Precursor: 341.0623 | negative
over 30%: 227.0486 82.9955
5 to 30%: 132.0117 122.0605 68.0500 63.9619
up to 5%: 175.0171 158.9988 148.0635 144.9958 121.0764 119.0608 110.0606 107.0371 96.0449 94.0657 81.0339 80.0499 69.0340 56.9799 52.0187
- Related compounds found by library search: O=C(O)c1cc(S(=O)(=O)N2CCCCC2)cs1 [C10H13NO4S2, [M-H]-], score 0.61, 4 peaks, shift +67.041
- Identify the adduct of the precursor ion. [M-H]-
- Chemical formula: C14H18N2O4S2
- Which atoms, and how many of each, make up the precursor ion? C14H17N2O4S2-
- Structure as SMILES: c1(C)noc(C)c1S(=O)(=O)NC1(c2cccs2)CCOCC1
- Which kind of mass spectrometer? Orbitrap ID-X
- Which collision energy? NCE 60%
